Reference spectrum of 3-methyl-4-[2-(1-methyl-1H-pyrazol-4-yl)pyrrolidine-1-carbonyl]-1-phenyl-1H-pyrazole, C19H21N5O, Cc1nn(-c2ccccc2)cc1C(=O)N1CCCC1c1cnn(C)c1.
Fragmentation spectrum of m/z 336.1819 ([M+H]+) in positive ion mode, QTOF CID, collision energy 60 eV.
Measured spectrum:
77.0391	12
89.0391	12
104.0503	10
116.0503	37
128.0626	14
130.0663	10
142.0538	13
144.0451	13
145.0504	7
157.0770	7
185.0718	100
Ion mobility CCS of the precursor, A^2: 181.0
